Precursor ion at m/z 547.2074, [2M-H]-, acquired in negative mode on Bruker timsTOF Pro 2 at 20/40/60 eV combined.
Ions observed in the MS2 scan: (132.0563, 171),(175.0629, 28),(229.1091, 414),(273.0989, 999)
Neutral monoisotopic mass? 274.1066. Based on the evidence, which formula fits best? C13H14N4O3. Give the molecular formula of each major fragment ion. 273.0989 C13H13N4O3-; 229.1091 C12H13N4O-; 132.0563 C7H6N3-. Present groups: carboxylic acid; amide; pyridine; pyrrolidine; pyrazole. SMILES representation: Cc1[nH]nc2ncc(C(=O)N3CCC(C(=O)O)C3)cc12.
